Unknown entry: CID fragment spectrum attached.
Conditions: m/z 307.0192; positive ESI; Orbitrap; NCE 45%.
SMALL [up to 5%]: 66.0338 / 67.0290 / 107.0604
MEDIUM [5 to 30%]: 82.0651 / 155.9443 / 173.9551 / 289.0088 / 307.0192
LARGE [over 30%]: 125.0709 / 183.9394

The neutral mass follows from [M+H]+ as 307.0192 - 1.0073 = 306.0119 Da.
Allowing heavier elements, C12H11BrN4O fits at +1.0 ppm (RDBE 9).
Product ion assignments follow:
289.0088 C12H10BrN4+, loss of water (H2O)
183.9394 C6H3BrNO+, loss of C6H9N3
155.9443 C5H3BrN+, loss of C7H9N3O
107.0604 C6H7N2+, loss of C6H5BrN2O
Observed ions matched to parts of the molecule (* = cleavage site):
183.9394 *C(=O)c1cncc(Br)c1
155.9443 *c1cncc(Br)c1
107.0604 *c1nc(C)cc(C)n1
Formula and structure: C12H11BrN4O; Cc1cc(C)nc(NC(=O)c2cncc(Br)c2)n1
